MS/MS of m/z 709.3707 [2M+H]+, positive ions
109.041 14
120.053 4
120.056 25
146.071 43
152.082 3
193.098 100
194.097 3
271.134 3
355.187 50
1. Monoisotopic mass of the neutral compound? 354.1804
2. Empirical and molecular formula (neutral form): C18H22N6O2
3. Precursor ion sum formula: C36H45N12O4+
4. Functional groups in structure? amide; pyridine; pyrazole
5. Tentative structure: Cc1c(C(=O)NC(C)c2nnc3ccccn23)cnn1C1CCOCC1
6. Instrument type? Bruker timsTOF Pro 2
7. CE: 60 eV
8. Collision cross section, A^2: 269.9
